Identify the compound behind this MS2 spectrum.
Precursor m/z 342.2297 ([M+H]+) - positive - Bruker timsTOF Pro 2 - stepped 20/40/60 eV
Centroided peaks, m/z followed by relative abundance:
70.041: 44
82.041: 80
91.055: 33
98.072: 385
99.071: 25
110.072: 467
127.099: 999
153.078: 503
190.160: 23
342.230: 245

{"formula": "C19H27N5O", "smiles": "CCn1cnnc1CNC(=O)NCC1CCC(c2ccccc2)CC1"}
